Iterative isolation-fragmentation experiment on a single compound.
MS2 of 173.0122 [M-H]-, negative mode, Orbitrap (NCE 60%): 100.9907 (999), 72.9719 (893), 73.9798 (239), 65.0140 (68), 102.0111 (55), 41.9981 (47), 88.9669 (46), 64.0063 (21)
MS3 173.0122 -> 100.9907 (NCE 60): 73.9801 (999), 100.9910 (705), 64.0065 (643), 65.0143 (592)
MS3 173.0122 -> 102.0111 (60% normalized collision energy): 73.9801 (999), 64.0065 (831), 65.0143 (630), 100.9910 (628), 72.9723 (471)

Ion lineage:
C6H6ClN2O2- -(C3H4O2)-> C3H2ClN2-
{"formula": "C6H7ClN2O2", "smiles": "CCn1ncc(Cl)c1C(=O)O"}
